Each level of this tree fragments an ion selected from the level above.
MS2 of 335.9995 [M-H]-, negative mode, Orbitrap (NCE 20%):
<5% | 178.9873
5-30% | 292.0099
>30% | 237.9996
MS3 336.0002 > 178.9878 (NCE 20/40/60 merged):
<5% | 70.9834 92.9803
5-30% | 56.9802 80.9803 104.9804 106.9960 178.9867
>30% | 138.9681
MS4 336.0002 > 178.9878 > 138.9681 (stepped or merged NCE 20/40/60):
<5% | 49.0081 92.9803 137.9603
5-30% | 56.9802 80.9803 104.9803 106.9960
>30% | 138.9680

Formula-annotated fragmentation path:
C14H10NO5S2- -(C6H5O5)-> C8H5NS2- -(C2H2N)-> C6H3S2-
Q: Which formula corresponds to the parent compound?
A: C14H11NO5S2
Q: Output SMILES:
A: COC(=O)c1sc(-c2cccs2)cc1NC(=O)C=CC(=O)O
